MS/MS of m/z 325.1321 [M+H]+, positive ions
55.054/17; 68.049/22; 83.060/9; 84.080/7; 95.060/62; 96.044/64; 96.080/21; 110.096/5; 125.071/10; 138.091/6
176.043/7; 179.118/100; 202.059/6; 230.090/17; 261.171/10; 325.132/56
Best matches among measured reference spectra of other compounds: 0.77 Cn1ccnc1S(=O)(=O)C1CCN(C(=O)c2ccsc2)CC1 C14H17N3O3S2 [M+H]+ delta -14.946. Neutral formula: C14H20N4O3S. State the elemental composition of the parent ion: C14H21N4O3S+. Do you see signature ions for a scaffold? 84.080 = tetrahydropyridinium (piperidine type). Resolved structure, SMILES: Cc1cc(CN2CCC(S(=O)(=O)c3nccn3C)CC2)on1. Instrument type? Orbitrap ID-X. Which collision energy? merged NCE 20/30/60.
